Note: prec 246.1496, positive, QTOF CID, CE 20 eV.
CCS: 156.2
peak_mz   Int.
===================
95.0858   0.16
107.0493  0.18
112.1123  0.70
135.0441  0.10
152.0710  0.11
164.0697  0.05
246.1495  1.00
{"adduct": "[M+H-H2O]+", "formula": "C15H21NO3", "precursor_ion": "C15H20NO2+", "smiles": "O=C(Cc1ccccc1O)NCC1CCCCC1O"}
